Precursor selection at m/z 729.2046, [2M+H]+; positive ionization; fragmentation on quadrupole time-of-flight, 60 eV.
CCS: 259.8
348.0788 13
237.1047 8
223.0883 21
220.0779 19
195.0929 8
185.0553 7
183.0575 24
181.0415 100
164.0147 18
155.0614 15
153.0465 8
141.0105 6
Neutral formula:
C18H18ClFN2O3
Can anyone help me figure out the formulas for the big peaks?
195.0929 C10H12FN2O+, 181.0415 C10H10ClO+, 164.0147 C8H3FNO2+, 155.0614 C7H8FN2O+, 153.0465 C9H10Cl+
Propose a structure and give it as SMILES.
CC(C)C(Oc1ccc(Cl)cc1)C(=O)Nc1ccc(F)c(C(N)=O)c1
What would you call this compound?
5-[2-(4-chlorophenoxy)-3-methylbutanamido]-2-fluorobenzamide
